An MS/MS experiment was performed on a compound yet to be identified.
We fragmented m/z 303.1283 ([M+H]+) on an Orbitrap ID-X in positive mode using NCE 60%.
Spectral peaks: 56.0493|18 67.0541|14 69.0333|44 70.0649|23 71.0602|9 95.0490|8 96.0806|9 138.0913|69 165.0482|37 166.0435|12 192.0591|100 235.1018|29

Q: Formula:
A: C15H18N4OS
Q: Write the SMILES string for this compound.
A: Cc1csc2c(N3CCN(C(=O)C4CC4)CC3)ncnc12
Q: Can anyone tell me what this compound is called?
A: 1-cyclopropanecarbonyl-4-{7-methylthieno[3,2-d]pyrimidin-4-yl}piperazine
